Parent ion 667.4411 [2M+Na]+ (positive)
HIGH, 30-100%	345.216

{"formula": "C18H30N2O3", "fragments": "345.216 C18H30N2NaO3+", "instrument": "Bruker timsTOF Pro 2", "collision_energy": "60 eV", "ccs": "268.0"}
